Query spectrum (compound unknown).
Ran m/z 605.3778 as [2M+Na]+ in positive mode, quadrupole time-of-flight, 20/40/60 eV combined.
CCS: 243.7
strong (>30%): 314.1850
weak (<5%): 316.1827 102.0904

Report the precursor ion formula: C32H50N6NaO4+
Fragment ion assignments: 314.1850 C16H25N3NaO2+
MolecularFormula: C16H25N3O2
Functional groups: amide; pyrrolidine; pyrazole
Enter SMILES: Cc1cnn(CC2CCCN2C(=O)CCC2CCCO2)c1
What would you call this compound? 1-{2-[(4-methyl-1H-pyrazol-1-yl)methyl]pyrrolidin-1-yl}-3-(oxolan-2-yl)propan-1-one
